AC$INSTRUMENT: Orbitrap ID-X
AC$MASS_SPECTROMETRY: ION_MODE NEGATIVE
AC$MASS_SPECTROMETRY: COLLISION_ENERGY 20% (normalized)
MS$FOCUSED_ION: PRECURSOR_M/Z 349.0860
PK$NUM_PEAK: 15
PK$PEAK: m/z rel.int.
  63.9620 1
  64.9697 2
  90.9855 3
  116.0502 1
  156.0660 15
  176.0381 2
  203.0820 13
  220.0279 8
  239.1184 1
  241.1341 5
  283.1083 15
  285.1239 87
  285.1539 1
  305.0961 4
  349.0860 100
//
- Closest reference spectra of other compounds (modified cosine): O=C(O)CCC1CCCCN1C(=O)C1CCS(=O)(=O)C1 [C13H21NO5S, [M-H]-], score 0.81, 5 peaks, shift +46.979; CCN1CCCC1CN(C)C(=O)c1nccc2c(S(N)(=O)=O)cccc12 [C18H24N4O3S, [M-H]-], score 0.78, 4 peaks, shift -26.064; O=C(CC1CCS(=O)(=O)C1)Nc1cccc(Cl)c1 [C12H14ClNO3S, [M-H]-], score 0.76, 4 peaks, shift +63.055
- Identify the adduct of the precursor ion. [M-H]-
- Mass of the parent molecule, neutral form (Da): 350.0936
- Candidate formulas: C19H14F4O2 (+0.8 ppm), C16H18N2O5S (-1.0 ppm), C16H24ClFOS2 (-2.4 ppm), C8H17ClF2N6O5 (+4.5 ppm); 55 CHNOPSFCl formulas within 5 ppm
- Provide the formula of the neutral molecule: C16H18N2O5S
- Formula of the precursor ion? C16H17N2O5S-
- Unsaturation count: 9
- Groups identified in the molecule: carboxylic acid, amide, sulfone, benzene ring, indole
- Inferred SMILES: c1(CC(NC(=O)C2CCS(=O)(=O)C2)C(=O)O)c[nH]c2ccccc12
